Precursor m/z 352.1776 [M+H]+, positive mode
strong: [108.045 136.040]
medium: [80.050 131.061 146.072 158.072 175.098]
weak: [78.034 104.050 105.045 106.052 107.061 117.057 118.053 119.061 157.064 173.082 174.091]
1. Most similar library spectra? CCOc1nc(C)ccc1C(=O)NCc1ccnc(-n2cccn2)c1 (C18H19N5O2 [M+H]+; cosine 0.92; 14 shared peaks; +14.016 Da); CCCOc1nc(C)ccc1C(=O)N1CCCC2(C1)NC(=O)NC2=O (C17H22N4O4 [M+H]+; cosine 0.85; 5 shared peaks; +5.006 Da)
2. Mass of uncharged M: 351.1695
3. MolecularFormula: C19H21N5O2
4. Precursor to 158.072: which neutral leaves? C10H14N2O2
5. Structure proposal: CCCOc1nc(C)ccc1C(=O)NCc1ccnc(-n2cccn2)c1
6. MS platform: Bruker timsTOF Pro 2
7. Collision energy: 60 eV
8. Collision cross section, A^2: 189.6
